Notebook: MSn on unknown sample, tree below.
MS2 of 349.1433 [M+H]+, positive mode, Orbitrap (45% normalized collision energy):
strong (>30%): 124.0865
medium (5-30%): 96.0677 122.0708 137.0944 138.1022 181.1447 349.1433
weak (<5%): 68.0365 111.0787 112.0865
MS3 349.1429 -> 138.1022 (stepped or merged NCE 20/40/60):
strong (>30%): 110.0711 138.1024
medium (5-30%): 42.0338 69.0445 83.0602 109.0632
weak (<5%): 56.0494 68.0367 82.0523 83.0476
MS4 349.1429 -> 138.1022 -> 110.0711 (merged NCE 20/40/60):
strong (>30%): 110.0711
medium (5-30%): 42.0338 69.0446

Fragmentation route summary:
C17H22ClN4O2+ -(C10H10ClNO2)-> C7H12N3+ -(C2H4)-> C5H8N3+
1. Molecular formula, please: C17H21ClN4O2
2. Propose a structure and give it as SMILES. CCn1ccnc1N1CCN(C(=O)COc2ccc(Cl)cc2)CC1
